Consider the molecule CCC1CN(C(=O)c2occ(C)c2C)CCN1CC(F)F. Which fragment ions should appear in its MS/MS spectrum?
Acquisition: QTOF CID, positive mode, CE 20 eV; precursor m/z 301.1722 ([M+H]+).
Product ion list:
strong (>30%): 123.045 [C7H7O2+] 230.099 [C11H14F2NO2+] 301.173 [C15H23F2N2O2+]
medium (5-30%): 166.087 [C9H12NO2+] 194.119 [C11H16NO2+] 220.134 [C13H18NO2+] 258.131 [C13H18F2NO2+]
Collision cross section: 170.6
